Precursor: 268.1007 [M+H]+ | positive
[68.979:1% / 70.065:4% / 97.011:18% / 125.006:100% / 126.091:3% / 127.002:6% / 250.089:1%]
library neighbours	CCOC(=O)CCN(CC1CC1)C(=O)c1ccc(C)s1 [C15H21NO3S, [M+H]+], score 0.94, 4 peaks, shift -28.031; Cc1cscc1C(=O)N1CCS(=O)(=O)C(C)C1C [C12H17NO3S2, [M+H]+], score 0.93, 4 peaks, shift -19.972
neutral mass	267.0929
candidate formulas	C13H17NO3S (+1.9 ppm), C10H18FNO4S (-2.4 ppm), C11H14FN5S (-7.4 ppm), C12H20Cl2FN (-8.5 ppm); 16 CHNOPSFCl formulas within 10 ppm
formula	C13H17NO3S
fragments	125.006 C6H5OS+; 97.011 C5H5S+; 70.065 C4H8N+
groups	carboxylic acid; amide; thiophene
smiles	Cc1cscc1C(=O)N(CC(C)C(=O)O)C1CC1
instrument	Bruker timsTOF Pro 2
collision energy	20/40/60 eV combined
ccs	154.8
